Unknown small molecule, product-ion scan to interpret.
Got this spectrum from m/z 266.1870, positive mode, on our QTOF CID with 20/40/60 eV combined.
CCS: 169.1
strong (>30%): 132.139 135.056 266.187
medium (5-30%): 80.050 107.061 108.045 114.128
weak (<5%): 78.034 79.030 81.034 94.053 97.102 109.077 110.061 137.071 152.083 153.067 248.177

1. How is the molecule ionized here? [M+H]+
2. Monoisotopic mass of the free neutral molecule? 265.1790
3. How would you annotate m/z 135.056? C7H7N2O+
4. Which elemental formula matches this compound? C14H23N3O2
5. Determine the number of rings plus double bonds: 5
6. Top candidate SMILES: CCc1ncncc1C(=O)NCC(CC)(CC)CO
